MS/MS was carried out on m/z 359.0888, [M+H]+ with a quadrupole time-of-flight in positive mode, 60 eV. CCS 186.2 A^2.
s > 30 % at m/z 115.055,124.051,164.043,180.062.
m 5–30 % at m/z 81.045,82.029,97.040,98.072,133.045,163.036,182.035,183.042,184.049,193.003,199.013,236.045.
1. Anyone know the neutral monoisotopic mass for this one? 358.0808
2. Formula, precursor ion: C15H15ClF3N4O+
3. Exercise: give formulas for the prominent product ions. 236.045 C10H10ClF3N+; 193.003 C8H5ClF3+; 183.042 C10H6F3+; 180.062 C10H8F2N+; 124.051 C5H6N3O+; 98.072 C4H8N3+; 82.029 C4H4NO+; 81.045 C4H5N2+
4. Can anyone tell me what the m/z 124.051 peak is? C5H6N3O+
5. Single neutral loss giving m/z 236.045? C5H5N3O
6. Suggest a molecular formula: C15H14ClF3N4O
7. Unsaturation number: 9
8. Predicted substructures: amide; aniline nitrogen; benzene ring; pyrazole; trifluoromethyl; aryl chloride
9. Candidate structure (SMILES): Cn1ncc(C(=O)NC2(c3cc(C(F)(F)F)ccc3Cl)CC2)c1N
10. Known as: 5-amino-N-{1-[2-chloro-5-(trifluoromethyl)phenyl]cyclopropyl}-1-methyl-1H-pyrazole-4-carboxamide
